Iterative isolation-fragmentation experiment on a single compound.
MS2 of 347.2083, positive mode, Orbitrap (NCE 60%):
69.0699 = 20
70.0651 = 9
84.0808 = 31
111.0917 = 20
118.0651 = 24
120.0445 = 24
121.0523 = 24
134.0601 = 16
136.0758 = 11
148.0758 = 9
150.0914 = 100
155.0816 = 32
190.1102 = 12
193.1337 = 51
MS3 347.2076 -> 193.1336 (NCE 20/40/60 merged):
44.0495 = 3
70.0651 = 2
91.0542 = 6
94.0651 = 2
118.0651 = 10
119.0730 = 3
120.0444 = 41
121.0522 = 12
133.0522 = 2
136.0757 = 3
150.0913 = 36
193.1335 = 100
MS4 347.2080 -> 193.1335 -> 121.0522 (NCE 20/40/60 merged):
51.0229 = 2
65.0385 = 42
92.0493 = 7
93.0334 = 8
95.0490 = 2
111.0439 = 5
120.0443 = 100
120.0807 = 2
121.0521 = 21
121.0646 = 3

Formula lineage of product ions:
C18H27N4O3+ -(C7H10N2O2)-> C11H17N2O+ -(C4H10N)-> C7H7NO+
1. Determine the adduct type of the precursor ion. [M+H]+
2. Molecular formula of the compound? C18H26N4O3
3. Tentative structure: C1CN(C(=O)NC2CCCCNC2=O)CCN1c1ccccc1OC
